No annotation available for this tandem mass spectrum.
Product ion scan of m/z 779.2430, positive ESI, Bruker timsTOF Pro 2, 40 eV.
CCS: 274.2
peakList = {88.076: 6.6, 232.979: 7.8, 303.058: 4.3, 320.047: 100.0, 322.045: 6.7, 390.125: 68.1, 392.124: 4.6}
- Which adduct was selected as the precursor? [2M+H]+
- Which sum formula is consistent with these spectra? C16H24ClN3O4S
- Structural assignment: c1cc(NS(=O)(=O)N2CC(OC)C2)cc(Cl)c1C(=O)NC(C)(C)CC
